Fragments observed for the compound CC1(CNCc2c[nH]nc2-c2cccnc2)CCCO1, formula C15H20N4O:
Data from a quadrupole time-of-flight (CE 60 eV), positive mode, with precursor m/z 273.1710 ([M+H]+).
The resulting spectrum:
77.0390 [565]  78.0357 [242](C5H4N+)  81.0707 [104](C6H9+)  91.0421 [97]  102.0465 [91]  103.0297 [67]  103.0550 [466]  104.0507 [362]  105.0455 [66]  114.0345 [238]  117.0582 [69]  118.0533 [861](C7H6N2+)  128.0504 [127]  130.0662 [498]  131.0615 [1000](C8H7N2+)  141.0459 [235](C9H5N2+)  142.0534 [144](C9H6N2+)  157.0648 [106]  158.0722 [167](C9H8N3+)
Ion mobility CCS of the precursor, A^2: 161.9
